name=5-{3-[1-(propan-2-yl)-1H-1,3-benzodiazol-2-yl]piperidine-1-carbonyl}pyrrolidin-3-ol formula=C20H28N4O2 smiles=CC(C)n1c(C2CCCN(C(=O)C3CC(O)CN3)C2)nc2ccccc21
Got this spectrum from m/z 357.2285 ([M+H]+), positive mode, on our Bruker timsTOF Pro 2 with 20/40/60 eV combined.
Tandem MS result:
s, 30-100%: m/z 86.061, 173.108, 244.182, 357.229
m, 5-30%: m/z 133.076, 145.076, 187.124, 339.219
Ion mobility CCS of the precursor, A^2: 184.7
